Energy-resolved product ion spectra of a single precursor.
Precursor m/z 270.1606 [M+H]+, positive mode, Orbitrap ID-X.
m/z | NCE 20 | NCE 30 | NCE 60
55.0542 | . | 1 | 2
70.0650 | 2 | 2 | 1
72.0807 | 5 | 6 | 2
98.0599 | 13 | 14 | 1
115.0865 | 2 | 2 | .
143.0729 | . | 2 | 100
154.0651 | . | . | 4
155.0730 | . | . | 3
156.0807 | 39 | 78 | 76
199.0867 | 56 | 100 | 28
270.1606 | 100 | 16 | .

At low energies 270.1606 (C16H20N3O+) dominates the spectrum; 143.0729 (C10H9N+) does so at high energies.
Q: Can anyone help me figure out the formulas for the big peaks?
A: 199.0867 C12H11N2O+; 156.0807 C11H10N+; 143.0729 C10H9N+; 98.0599 C5H8NO+
Q: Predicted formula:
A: C16H19N3O
Q: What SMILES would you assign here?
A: O=C(NCCc1ccc2ncccc2c1)N1CCCC1
